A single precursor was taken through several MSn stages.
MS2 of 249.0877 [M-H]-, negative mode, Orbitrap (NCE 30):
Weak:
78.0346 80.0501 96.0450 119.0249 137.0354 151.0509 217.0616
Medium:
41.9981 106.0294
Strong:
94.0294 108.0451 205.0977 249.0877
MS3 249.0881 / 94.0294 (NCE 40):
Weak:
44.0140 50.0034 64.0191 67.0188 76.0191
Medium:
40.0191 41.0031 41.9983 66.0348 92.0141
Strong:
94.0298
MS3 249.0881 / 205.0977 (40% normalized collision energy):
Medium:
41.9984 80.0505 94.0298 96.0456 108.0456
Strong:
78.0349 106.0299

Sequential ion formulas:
C12H13N2O4-, minus C7H9NO3 gives C5H4NO-
C12H13N2O4-, minus CO2 gives C11H13N2O2-
Which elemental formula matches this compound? C12H14N2O4. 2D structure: COc1ncccc1C(=O)N1CCC(C(=O)O)C1.
